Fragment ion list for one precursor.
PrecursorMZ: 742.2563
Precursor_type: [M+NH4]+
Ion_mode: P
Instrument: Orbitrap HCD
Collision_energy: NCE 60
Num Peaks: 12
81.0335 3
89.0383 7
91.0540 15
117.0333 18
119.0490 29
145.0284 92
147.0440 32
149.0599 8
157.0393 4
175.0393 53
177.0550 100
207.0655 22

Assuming [M+NH4]+, subtracting the adduct gives 742.2563 - 18.0338 = 724.2225 Da for the neutral.
Of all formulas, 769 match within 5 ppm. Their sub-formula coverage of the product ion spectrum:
C36H38F5O8P 0.0 ppm, 100%
C31H31ClF6N10O2 +0.1 ppm, 100%
C24H34F2N10O14 +0.1 ppm, 100%
C34H35F3N8O3S2 -0.1 ppm, 100%
C33H40O18 +1.4 ppm, 99%
Coverage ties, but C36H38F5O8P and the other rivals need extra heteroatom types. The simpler C33H40O18 is right (+1.4 ppm; RDBE 14).
Explaining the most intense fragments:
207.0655 C11H11O4+, loss of C22H33NO14
177.0550 C10H9O3+, loss of C23H35NO15; feruloyl acylium
175.0393 C10H7O3+, loss of C23H37NO15
149.0599 C9H9O2+, loss of C24H35NO16
147.0440 C9H7O2+, loss of C24H37NO16; coumaroyl acylium
145.0284 C9H5O2+, loss of C24H39NO16
119.0490 C8H7O+, loss of C25H37NO17
117.0333 C8H5O+, loss of C25H39NO17
91.0540 C7H7+, loss of C26H37NO18; benzyl/tropylium
Substructures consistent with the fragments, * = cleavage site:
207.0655 *C(=O)C=Cc1cc(OC)c(O)c(OC)c1
177.0550 *C(=O)C=Cc1ccc(O)c(OC)c1
175.0393 *C(=O)C=Cc1ccc(O)c(OC)c1
149.0599 *C=Cc1ccc(O)c(OC)c1
Which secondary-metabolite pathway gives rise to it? Shikimates and Phenylpropanoids; Phenylpropanoids (C6-C3)
Source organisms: Brassica oleracea
Spectrum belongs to 1-Sinapoyl-2-feruloylgentiobiose (C33H40O18); structure given as COc1cc(C=CC(=O)OC2C(OC(=O)C=Cc3cc(OC)c(O)c(OC)c3)OC(COC3OC(CO)C(O)C(O)C3O)C(O)C2O)ccc1O.
